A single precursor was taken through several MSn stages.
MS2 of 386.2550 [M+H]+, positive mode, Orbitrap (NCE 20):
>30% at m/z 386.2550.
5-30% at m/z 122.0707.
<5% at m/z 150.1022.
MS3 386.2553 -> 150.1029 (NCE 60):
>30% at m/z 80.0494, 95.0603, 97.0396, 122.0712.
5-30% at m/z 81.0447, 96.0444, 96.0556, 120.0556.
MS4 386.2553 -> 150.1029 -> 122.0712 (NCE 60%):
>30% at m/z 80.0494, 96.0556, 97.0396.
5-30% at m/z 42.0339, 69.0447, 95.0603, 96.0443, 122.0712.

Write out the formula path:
C21H32N5O2+ -(C13H20N2O2)-> C8H12N3+ -(C2H4)-> C6H8N3+
{"formula": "C21H31N5O2", "smiles": "n1cccnc1N1CCN(CCCCN2C(=O)CC3(CCCC3)CC2=O)CC1", "name": "buspirone"}
